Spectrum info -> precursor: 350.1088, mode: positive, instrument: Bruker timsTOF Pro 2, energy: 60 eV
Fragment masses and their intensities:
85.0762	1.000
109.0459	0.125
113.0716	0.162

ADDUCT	[M+H]+
PRECURSOR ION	C15H17FN5O2S+
FRAGMENTS	113.0716 C5H9N2O+, 109.0459 C7H6F+, 85.0762 C4H9N2+
FORMULA	C15H16FN5O2S
RDBE	10
GROUPS	amide, lactam, tertiary amine, benzene ring, piperazine, aryl fluoride
SMILES	c1(C(=O)NCc2ccc(F)cc2)nnc(CN2CCNC(=O)C2)s1
